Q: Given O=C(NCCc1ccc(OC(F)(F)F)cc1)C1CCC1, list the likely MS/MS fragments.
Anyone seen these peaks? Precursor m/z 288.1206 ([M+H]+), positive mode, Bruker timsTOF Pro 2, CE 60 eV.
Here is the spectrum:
mass/charge|RA
68.995|9
77.039|100
97.045|2
101.039|3
102.046|9
103.054|67
Ion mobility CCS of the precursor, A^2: 162.2
